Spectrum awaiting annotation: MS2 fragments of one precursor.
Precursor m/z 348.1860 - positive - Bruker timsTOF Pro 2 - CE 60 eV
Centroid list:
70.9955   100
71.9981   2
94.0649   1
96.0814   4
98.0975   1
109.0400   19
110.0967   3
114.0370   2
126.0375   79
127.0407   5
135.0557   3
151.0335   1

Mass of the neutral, [M+H]+ basis: 348.1860 - 1.0073 = 347.1787 Da
10 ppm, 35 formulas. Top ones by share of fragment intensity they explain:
C14H26FN5O2S -1.2 ppm, 99%
C17H25N5OS +2.1 ppm, 100%
C15H30N3O2PS -2.6 ppm, 100%
C14H23F2N5O3 +5.3 ppm, 98%
C16H24F3N3O2 -9.6 ppm, 96%
Equal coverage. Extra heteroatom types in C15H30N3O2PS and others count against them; C17H25N5OS stands (+2.1 ppm, RDBE 8).
Explaining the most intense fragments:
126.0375 C6H8NS+, loss of C11H18N4O
110.0967 C7H12N+, loss of C10H14N4OS
109.0400 C5H5N2O+, loss of C12H21N3S
96.0814 C6H10N+, loss of C11H16N4OS
Fragment-to-structure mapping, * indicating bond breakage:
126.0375 *Cc1csc(CC)n1
110.0967 *CC1CCN(C*)CC1
109.0400 *C(=O)c1ccnn1C
The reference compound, CCc1nc(CN2CCC(CNC(=O)c3ccnn3C)CC2)cs1, has the formula C17H25N5OS.
